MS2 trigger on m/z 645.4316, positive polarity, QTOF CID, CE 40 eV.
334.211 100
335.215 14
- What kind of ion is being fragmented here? [2M+Na]+
- Which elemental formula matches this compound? C16H29N3O3
- Formula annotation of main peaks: 334.211 C16H29N3NaO3+
